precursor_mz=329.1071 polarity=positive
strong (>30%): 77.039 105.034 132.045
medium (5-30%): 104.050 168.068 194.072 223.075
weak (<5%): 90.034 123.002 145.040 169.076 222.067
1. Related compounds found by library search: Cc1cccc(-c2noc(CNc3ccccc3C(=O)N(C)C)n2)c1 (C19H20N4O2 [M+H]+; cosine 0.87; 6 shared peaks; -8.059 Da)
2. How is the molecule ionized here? [M+H]+
3. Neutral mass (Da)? 328.0994
4. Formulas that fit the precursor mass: C17H22Cl2O2 (+0.4 ppm), C16H16N4O2S (+1.3 ppm), C12H21FO7S (+1.9 ppm), C15H21ClN2O2S (-4.3 ppm), C18H14F2N2O2 (-7.7 ppm); 73 CHNOPSFCl formulas within 10 ppm
5. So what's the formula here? C16H16N4O2S
6. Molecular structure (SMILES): CN(C)C(=O)c1ccccc1NCc1nc(-c2cccs2)no1
7. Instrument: Bruker timsTOF Pro 2
8. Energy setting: 60 eV
9. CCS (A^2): 172.0
